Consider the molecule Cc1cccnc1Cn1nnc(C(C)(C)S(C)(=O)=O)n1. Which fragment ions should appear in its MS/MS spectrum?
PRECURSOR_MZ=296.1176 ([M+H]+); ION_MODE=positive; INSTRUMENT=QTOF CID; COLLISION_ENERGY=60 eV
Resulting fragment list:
    79.0554 -- 0.03
    92.0500 -- 0.22
    94.0655 -- 0.04
    106.0656 -- 0.33
    107.0733 -- 1.00
    121.0765 -- 0.06
    144.0814 -- 0.11
    145.0865 -- 0.06
CCS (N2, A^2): 162.3
